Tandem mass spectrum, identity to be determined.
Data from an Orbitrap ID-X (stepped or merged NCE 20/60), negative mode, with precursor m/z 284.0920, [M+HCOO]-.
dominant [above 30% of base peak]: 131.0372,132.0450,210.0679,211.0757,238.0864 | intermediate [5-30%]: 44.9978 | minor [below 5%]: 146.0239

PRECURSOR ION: C16H14NO4-
FRAGMENTS: 238.0864 C15H12NO2-, 211.0757 C14H11O2-, 132.0450 C8H6NO-, 131.0372 C8H5NO-
FORMULA: C15H13NO2
CLASS: Phenylpropanoids and polyketides / Stilbenes
SMILES: N#CC(Cc1ccc(O)cc1)c1ccc(O)cc1
